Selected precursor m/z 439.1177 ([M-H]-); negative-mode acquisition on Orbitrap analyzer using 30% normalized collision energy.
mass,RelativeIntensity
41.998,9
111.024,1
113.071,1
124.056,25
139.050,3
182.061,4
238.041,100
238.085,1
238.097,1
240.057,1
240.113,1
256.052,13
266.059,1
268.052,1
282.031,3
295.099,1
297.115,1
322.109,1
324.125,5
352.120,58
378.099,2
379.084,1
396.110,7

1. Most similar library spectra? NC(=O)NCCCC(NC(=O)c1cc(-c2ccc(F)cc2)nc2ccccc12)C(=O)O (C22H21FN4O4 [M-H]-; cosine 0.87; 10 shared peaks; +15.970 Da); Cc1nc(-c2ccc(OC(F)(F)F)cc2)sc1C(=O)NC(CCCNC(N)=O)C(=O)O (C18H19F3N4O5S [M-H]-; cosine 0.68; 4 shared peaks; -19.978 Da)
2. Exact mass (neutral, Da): 440.1251
3. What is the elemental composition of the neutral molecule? C22H21ClN4O4
4. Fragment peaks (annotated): 41.998 CNO-
